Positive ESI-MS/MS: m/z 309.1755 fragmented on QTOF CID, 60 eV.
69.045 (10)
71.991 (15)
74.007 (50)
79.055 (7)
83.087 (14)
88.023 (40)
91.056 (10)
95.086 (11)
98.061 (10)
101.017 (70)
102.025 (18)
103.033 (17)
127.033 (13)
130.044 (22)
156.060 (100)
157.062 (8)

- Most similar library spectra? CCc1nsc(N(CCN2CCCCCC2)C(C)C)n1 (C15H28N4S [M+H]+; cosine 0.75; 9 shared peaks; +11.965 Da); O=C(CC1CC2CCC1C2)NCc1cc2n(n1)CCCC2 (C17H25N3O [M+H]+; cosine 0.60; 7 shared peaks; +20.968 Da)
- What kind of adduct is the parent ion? [M+H]+
- Composition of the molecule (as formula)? C15H24N4OS
- Assign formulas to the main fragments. 156.060 C6H10N3S+; 130.044 C4H8N3S+; 127.033 C5H7N2S+; 101.017 C3H5N2S+; 95.086 C7H11+; 91.056 C7H7+; 83.087 C6H11+; 69.045 C3H5N2+
- Sum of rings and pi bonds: 6
- Name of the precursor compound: 3-(cyclohexylmethyl)-4-(3-ethyl-1,2,4-thiadiazol-5-yl)piperazin-2-one
- Putative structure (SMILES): CCc1nsc(N2CCNC(=O)C2CC2CCCCC2)n1
